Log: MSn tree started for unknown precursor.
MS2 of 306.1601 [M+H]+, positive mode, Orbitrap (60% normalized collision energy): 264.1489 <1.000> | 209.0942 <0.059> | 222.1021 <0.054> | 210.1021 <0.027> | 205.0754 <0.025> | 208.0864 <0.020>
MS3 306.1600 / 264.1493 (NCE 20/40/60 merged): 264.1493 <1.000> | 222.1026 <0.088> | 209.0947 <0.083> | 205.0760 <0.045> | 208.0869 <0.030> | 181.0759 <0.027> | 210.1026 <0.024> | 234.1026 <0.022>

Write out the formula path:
C19H20N3O+, minus C2H2O gives C17H18N3+
1. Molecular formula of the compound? C19H19N3O
2. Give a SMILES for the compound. CC(=O)Nc1nc2c(c(-c3ccccc3)c1C#N)CCCCC2
